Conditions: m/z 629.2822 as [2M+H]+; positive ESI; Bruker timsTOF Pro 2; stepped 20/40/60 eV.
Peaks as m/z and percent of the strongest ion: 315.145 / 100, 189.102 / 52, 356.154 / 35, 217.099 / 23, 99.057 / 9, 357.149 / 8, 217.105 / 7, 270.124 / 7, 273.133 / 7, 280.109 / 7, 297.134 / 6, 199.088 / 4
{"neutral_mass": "314.1379", "fragments": "315.145 C16H19N4O3+; 297.134 C16H17N4O2+; 280.109 C16H14N3O2+; 270.124 C15H16N3O2+; 199.088 C12H11N2O+; 189.102 C11H13N2O+; 99.057 C4H7N2O+", "formula": "C16H18N4O3", "rdbe": "10", "smiles": "CC(Nc1ccc2c(c1)NC(=O)CC2)C(=O)Nc1cc(C)on1", "name": "N-(5-methyl-1,2-oxazol-3-yl)-2-[(2-oxo-1,2,3,4-tetrahydroquinolin-7-yl)amino]propanamide"}
